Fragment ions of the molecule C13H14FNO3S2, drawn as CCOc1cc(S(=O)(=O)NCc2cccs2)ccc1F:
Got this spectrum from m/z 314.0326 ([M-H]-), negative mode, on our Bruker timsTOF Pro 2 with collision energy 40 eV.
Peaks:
strong (>30%): 82.996 [C4H3S-] 110.018 [C6H3FO-] 139.057 [C8H8FO-] 220.024
medium (5-30%): 64.971 [HO2S-] 126.013 173.969 [C5H4NO2S2-] 203.019 [C8H8FO3S-]
CCS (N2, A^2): 170.2
